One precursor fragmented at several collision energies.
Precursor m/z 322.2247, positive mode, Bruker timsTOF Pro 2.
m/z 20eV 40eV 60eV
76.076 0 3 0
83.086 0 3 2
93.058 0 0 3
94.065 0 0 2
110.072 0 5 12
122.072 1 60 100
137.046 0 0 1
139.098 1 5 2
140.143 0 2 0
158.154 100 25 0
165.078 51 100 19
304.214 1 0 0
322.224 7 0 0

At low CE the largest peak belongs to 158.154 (C9H20NO+); by high CE, 122.072 (C6H8N3+) is largest.
What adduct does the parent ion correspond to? [M+H]+. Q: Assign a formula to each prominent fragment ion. 165.078 C7H9N4O+; 158.154 C9H20NO+; 122.072 C6H8N3+; 110.072 C5H8N3+. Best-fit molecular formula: C16H27N5O2. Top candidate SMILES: N(CC(C)O)(C(=O)NCc1nnc2n1CCC2)C1CCCCC1.
